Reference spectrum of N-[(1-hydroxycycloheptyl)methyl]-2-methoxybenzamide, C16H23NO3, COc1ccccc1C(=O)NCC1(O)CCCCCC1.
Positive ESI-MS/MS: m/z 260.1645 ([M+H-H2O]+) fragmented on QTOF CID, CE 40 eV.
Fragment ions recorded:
peak_mz;norm. int. %
135.045;100
77.039;15
67.055;6
109.102;4
79.055;3
92.026;3
81.070;2
